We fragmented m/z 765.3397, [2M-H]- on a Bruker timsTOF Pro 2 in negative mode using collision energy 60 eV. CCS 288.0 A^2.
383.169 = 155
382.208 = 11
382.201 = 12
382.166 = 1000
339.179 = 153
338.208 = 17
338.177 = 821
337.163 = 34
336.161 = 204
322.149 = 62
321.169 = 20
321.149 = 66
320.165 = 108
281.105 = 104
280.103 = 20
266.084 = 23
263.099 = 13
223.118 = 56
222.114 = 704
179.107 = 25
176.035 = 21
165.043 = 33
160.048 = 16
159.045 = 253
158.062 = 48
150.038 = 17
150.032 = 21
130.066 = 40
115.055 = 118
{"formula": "C22H25NO5", "smiles": "COc1cc(C(=O)NC2(C(=O)O)Cc3ccccc3C2)ccc1OCC(C)C", "name": "2-[3-methoxy-4-(2-methylpropoxy)benzamido]-2,3-dihydro-1H-indene-2-carboxylic acid"}
